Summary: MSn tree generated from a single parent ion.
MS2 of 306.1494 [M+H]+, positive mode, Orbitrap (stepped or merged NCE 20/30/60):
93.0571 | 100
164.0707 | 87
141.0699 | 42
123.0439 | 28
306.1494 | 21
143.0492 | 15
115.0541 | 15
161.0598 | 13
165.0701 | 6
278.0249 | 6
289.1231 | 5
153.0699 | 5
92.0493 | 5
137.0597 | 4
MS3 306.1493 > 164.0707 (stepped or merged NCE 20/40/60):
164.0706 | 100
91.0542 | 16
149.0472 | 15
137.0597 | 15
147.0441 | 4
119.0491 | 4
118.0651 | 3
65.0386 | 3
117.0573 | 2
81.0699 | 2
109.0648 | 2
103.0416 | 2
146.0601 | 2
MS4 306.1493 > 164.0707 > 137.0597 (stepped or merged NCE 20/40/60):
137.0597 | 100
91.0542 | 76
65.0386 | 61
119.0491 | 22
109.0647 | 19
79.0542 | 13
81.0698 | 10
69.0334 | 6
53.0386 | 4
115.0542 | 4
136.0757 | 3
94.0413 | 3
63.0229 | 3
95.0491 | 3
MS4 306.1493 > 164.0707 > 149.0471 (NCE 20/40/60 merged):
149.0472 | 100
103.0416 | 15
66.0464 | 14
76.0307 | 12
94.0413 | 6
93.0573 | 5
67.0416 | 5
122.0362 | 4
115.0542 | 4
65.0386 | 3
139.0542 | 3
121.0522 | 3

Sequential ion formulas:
C20H20NO2+ -(C11H10)-> C9H10NO2+ -(CHN)-> C8H9O2+
C20H20NO2+ -(C11H10)-> C9H10NO2+ -(CH3)-> C8H7NO2+
Formula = C20H19NO2
Class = Organoheterocyclic compounds > Tetrahydroisoquinolines
Smiles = Oc1cc2c(cc1O)C(Cc1cccc3ccccc13)NCC2
